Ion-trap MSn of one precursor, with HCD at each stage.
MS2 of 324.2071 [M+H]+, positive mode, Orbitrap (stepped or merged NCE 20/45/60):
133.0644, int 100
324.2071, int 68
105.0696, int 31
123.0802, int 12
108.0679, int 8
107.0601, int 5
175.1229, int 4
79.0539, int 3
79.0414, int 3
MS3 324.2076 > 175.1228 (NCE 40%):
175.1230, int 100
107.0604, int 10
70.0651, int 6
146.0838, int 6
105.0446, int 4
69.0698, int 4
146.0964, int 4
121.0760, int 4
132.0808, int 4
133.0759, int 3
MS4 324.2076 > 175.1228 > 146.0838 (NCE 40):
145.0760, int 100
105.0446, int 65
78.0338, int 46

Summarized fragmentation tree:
C20H26N3O+ -(C9H11NO)-> C11H15N2+ -(C2H5)-> C9H10N2+
{"formula": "C20H25N3O", "smiles": "Cc1ccc(C)c(C(=O)NCC2CCN(c3ccncc3)CC2)c1"}
